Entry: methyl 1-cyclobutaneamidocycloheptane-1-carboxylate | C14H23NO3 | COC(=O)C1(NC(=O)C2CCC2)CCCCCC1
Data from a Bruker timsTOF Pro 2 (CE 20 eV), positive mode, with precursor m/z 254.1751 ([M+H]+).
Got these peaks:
-----
83.0493 10% "C5H7O+"
95.0859 3% "C7H11+"
100.0762 4% "C5H10NO+"
112.1123 100% "C7H14N+"
155.1068 12% "C9H15O2+"
172.1340 59% "C9H18NO2+"
194.1545 62% "C12H20NO+"
222.1496 9% "C13H20NO2+"
254.1749 6% "C14H24NO3+"
-----
